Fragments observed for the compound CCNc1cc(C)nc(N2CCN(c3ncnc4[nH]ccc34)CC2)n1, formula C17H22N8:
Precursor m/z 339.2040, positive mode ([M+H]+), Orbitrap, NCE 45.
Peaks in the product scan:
{"data": [[161.0820,100,"C8H9N4+"],[179.1290,55,"C9H15N4+"],[187.0977,14,"C10H11N4+"],[205.1447,11,"C11H17N4+"],[339.2036,3,"C17H23N8+"]]}
